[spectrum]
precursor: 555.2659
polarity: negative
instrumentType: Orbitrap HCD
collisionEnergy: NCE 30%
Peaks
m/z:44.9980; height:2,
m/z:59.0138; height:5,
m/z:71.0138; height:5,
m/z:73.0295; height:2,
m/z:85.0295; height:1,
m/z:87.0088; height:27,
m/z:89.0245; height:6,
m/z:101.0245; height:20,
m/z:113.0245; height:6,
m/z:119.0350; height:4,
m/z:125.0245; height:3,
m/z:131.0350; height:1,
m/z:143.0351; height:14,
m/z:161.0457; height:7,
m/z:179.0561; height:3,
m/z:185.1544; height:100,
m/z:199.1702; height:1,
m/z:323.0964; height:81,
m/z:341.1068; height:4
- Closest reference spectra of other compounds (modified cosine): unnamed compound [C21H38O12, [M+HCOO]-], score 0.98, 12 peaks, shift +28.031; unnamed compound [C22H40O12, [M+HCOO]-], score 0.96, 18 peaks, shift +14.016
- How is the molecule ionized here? [M+HCOO]-
- What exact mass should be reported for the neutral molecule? 510.2676
- Formulas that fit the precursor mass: C23H42O12 (+0.1 ppm), C25H36F6N2O2 (-0.8 ppm), C26H32F2N8O (+1.9 ppm), C20H39F5N4O3S (+2.7 ppm); 109 CHNOPSFCl formulas within 5 ppm
- Anyone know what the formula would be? C23H42O12
- Which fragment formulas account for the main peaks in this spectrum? 185.1544 C11H21O2-; 161.0457 C6H9O5-; 143.0351 C6H7O4-; 113.0245 C5H5O3-; 101.0245 C4H5O3-; 89.0245 C3H5O3-; 87.0088 C3H3O3-; 71.0138 C3H3O2-
- Total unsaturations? 3
- Ontology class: Saccharolipids
- SMILES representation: CC(C)CCCCCCCC(=O)OCC1OC(OC2OC(CO)C(O)C(O)C2O)C(O)C(O)C1O
